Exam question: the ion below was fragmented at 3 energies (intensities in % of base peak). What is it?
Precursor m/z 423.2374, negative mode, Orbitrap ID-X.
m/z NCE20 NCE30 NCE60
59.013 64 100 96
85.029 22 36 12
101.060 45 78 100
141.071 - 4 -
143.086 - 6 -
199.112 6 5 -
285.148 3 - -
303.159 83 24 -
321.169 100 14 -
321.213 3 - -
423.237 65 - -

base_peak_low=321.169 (C18H25O5-); base_peak_high=101.060 (C5H9O2-)
Adduct: [M-H]-
Fragments: 321.169 C18H25O5-, 303.159 C18H23O4-, 101.060 C5H9O2-, 85.029 C4H5O2-, 59.013 C2H3O2-
Formula: C23H36O7
Class: Hydroxy acids and derivatives / Medium-chain hydroxy acids and derivatives
Name: pravastatin
Smiles: CCC(C)C(=O)OC1CC(O)C=C2C=CC(C)C(CCC(O)CC(O)CC(=O)O)C21
Main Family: Trichocomaceae
